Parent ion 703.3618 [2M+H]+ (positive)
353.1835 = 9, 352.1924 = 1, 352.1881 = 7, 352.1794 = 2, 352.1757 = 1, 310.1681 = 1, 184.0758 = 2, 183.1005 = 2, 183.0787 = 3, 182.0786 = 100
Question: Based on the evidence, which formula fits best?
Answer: C18H23F2N3O2
Question: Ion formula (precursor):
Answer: C36H47F4N6O4+
Question: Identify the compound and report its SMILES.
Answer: CC(=O)NC1CCCN(C(=O)CN2CCCc3cc(F)c(F)cc32)C1
Question: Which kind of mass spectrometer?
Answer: Bruker timsTOF Pro 2
Question: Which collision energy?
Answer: 60 eV
Question: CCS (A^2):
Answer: 248.1
